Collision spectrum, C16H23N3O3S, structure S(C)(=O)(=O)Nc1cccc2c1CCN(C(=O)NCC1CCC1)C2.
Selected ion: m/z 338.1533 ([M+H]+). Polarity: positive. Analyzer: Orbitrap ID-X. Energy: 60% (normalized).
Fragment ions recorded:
TALL [30-100%]: 119.0726,130.0649,131.0726,132.0805,146.0836,147.0914 | MEDIUM [5-30%]: 103.0539,118.0648,133.0757,145.0757,148.0992 | SHORT [0-5%]: 69.0696,106.0648,120.0805,174.0786
